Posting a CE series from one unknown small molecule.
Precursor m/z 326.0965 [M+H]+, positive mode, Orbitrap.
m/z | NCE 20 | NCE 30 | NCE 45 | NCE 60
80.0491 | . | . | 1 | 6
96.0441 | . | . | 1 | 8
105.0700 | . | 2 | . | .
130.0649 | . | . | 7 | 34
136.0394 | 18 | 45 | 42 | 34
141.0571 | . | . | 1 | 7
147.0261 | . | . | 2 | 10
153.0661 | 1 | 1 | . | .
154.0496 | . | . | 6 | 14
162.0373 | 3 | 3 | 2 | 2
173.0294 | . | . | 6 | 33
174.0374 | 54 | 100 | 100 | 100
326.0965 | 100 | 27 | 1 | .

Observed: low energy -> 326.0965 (C17H16N3O2S+) base peak; high energy -> 174.0374 (C10H8NS+) base peak.
1. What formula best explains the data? C17H15N3O2S
2. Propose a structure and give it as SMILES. COc1ncccc1C(=O)NCc1cccnc1-c1ccsc1
